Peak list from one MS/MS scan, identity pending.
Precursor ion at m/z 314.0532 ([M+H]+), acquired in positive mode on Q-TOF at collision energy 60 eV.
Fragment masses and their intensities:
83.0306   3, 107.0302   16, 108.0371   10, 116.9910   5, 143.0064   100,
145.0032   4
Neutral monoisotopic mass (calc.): 313.0452
Ion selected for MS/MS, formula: C13H14ClFN3OS+
Which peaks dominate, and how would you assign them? 143.0064 C7H5ClF+, 108.0371 C7H5F+, 107.0302 C7H4F+
Suggest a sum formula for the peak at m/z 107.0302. C7H4F+
Neutral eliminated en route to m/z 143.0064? C6H9N3OS
Best-fit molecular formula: C13H13ClFN3OS
Double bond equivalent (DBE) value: 8
What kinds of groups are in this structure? amide, benzene ring, aryl fluoride, aryl chloride
Propose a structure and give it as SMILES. C(=O)(c1snnc1CC)N(C)Cc1c(F)cccc1Cl
